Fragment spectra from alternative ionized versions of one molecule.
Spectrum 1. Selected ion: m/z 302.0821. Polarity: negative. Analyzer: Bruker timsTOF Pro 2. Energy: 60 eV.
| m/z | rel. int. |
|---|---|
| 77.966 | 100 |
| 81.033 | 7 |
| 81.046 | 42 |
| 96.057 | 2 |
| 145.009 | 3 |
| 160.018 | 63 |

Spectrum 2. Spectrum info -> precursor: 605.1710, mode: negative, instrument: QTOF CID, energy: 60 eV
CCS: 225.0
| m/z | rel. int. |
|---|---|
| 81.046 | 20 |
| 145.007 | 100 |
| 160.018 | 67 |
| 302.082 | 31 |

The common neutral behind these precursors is 303.0894 from 302.0821 as [M-H]-, 303.0891 from 605.1710 as [2M-H]-.
FORMULA: C11H17N3O5S
FRAGMENTS: from the [2M-H]- precursor, 160.018 C4H6N3O2S-; 145.007 C4H5N2O2S-; 81.046 C4H5N2-
SMILES: Cn1nccc1S(=O)(=O)NC(C(=O)O)C1CCOCC1
